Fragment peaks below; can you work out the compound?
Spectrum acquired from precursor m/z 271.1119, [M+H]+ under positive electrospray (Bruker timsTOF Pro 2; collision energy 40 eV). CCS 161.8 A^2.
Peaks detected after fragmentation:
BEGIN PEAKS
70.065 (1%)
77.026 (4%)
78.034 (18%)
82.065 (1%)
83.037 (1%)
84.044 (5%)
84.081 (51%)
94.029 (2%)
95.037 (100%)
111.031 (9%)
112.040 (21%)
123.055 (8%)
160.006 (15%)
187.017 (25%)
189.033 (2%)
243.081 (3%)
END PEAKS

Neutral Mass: 270.1038
Precursor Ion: C12H19N2O3S+
Fragments: 243.081 C10H15N2O3S+; 187.017 C6H7N2O3S+; 160.006 C5H6NO3S+; 95.037 C5H5NO+; 84.081 C5H10N+; 78.034 C5H4N+; 77.026 C5H3N+
Neutral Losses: C2H4 (ethylene) to 243.081
Formula: C12H18N2O3S
Rdbe: 5
Groups: sulfonamide, pyridine
Smiles: c1cc(OCC)ncc1S(=O)(=O)N(C)CC(=C)C
